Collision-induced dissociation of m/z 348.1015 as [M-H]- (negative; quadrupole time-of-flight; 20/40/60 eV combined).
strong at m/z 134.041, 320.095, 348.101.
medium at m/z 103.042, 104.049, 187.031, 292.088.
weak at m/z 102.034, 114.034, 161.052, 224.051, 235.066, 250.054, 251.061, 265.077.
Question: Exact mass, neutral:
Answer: 349.1087
Question: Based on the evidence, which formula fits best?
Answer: C17H12FN7O
Question: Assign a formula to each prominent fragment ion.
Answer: 265.077 C16H10FN2O-; 161.052 C9H6FN2-; 104.049 C7H6N-
Question: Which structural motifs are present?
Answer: amide; benzene ring; pyrazole; aryl fluoride
Question: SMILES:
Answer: c1cc(-c2nnn[nH]2)ccc1NC(=O)c1cc(F)ccc1-n1cccn1
Question: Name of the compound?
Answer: 5-fluoro-2-(1H-pyrazol-1-yl)-N-[4-(1H-1,2,3,4-tetrazol-5-yl)phenyl]benzamide
